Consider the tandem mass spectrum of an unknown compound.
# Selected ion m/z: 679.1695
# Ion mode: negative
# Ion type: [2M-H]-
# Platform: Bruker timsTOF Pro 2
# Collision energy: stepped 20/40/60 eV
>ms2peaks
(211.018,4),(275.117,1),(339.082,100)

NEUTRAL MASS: 340.0882
PRECURSOR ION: C36H31N4O6S2-
FORMULA: C18H16N2O3S
RDBE: 12
SMILES: Cc1ccc(NC(=O)c2ccc3ccccc3c2)cc1S(N)(=O)=O
